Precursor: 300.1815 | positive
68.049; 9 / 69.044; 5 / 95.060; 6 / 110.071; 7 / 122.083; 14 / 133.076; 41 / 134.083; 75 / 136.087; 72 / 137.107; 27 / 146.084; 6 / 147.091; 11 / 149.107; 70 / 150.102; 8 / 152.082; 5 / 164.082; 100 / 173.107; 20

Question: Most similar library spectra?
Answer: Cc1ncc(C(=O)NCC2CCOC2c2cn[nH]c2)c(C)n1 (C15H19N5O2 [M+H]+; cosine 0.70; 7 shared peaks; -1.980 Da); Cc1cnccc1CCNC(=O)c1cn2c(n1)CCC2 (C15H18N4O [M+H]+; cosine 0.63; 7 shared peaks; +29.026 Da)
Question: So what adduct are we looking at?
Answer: [M+H]+
Question: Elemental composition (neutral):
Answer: C16H21N5O
Question: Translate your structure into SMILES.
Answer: Cc1nc2n(n1)CC(C(=O)Nc1ccccc1N(C)C)CC2
Question: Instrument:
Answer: Orbitrap ID-X
Question: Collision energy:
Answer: NCE 45%
